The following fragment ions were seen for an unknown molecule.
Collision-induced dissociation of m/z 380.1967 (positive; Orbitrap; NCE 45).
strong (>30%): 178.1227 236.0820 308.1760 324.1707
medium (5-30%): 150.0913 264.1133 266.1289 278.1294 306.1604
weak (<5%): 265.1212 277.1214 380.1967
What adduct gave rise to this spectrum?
[M+H]+
State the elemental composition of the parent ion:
C22H26N3O3+
Assign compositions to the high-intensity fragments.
324.1707 C19H22N3O2+; 308.1760 C19H22N3O+; 306.1604 C19H20N3O+; 264.1133 C16H14N3O+; 178.1227 C11H16NO+
What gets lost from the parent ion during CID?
C3H6O2 (C3H6O2 (methyl acetate or propionic acid)) to 306.1604
Which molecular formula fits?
C22H25N3O3
What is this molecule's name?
ethyl 4-[(4-ethoxyphenyl)(propyl)amino]quinazoline-2-carboxylate
Structure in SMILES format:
CCCN(c1ccc(OCC)cc1)c1nc(C(=O)OCC)nc2ccccc12
